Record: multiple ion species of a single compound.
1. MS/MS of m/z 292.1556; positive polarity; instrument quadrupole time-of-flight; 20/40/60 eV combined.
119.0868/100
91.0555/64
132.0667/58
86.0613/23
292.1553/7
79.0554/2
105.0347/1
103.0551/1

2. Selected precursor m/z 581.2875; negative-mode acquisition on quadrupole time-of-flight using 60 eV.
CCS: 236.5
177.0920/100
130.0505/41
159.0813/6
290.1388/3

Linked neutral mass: 291.1483 from 292.1556 as [M+H]+, 291.1474 from 581.2875 as [2M-H]-
Neutral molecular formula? C16H21NO4. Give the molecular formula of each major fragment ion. from the [2M-H]- precursor, 290.1388 C16H20NO4-; 159.0813 C11H11O-; 130.0505 C5H8NO3-. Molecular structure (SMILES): CC(C)(CC(=O)N1CCOCC1C(=O)O)c1ccccc1.
